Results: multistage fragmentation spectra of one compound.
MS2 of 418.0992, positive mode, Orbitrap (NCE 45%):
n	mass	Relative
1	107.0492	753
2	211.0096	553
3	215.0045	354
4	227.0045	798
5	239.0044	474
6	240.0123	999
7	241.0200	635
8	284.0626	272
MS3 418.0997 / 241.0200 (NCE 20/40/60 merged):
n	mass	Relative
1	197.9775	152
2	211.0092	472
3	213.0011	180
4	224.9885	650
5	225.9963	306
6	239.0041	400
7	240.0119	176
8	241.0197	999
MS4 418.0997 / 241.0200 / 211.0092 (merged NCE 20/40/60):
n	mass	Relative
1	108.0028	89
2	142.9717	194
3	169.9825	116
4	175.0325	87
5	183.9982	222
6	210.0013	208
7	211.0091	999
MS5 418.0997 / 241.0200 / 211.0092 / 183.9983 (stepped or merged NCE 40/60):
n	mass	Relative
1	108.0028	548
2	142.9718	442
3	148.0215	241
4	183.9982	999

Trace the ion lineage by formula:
C20H21ClN3O3S+, minus C10H11NO2 gives C10H10ClN2OS+, minus CH2O gives C9H8ClN2S+, minus CHN gives C8H7ClNS+
Which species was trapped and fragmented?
[M+H]+
Neutral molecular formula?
C20H20ClN3O3S
Structure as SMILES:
N1(c2nc3c(OC)ccc(Cl)c3s2)CCN(C(=O)COc2ccccc2)CC1
